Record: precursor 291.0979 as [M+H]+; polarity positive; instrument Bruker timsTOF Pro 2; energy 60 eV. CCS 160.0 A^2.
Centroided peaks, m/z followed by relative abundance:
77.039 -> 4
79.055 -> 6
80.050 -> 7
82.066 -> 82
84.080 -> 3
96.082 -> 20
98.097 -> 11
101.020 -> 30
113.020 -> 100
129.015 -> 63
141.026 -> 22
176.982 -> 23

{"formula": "C12H16F2N2O2S", "smiles": "O=S(=O)(NCC1CCCNC1)c1c(F)cccc1F"}
